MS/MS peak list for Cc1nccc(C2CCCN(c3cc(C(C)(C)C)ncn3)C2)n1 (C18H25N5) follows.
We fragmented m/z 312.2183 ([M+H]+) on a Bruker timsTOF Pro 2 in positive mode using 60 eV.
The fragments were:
120.082 16 C8H10N+
121.078 18 C7H9N2+
132.069 11 C8H8N2+
135.092 29 C8H11N2+
145.077 24 C9H9N2+
146.084 43 C9H10N2+
148.087 17 C8H10N3+
161.108 75 C10H13N2+
162.106 23
164.119 10 C9H14N3+
176.119 9 C10H14N3+
282.170 28 C16H20N5+
296.187 100 C17H22N5+
CCS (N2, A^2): 176.7
